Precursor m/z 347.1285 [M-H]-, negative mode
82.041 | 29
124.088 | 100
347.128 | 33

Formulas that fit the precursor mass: C17H21ClN4O2 (+1.4 ppm), C10H23F2N4O5P (-4.7 ppm), C12H21ClF4N4O (+5.1 ppm), C12H19ClF2N8 (-9.0 ppm), C9H22ClFN6O5 (+9.6 ppm); 82 CHNOPSFCl formulas within 10 ppm
What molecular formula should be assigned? C17H21ClN4O2
Interpreted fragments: 124.088 C6H10N3-, 82.041 C3H4N3-
Compound: 1-[2-(4-chlorophenyl)oxolan-3-yl]-3-[1-(propan-2-yl)-1H-pyrazol-5-yl]urea
Propose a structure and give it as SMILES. CC(C)n1nccc1NC(=O)NC1CCOC1c1ccc(Cl)cc1
Instrument: Bruker timsTOF Pro 2
Collision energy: 20 eV
CCS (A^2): 189.1
